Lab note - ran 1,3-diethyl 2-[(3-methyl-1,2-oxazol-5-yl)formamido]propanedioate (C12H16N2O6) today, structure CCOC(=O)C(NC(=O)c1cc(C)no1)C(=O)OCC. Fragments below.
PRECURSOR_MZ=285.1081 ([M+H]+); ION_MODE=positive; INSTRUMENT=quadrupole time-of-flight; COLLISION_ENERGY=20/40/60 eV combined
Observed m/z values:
82.0286 249 C4H4NO+
110.0241 1000 C5H4NO2+
156.0676 23 C7H10NO3+
183.0403 38 C7H7N2O4+
211.0721 856 C9H11N2O4+
212.0818 26 C9H12N2O4+
213.0768 46
